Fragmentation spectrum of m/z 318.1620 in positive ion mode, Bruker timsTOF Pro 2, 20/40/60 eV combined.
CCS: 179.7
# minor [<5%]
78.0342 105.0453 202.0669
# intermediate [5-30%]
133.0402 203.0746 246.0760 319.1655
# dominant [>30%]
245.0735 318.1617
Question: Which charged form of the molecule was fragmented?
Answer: [M+H]+
Question: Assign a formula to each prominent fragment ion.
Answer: 245.0735 C13H10FN2O2+; 203.0746 C12H10FNO+; 133.0402 C7H5N2O+; 105.0453 C6H5N2+
Question: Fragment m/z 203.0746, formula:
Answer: C12H10FNO+
Question: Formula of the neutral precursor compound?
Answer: C17H20FN3O2
Question: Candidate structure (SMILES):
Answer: CCN(CC)C(=O)NCc1ccc(Oc2ccc(F)cc2)nc1
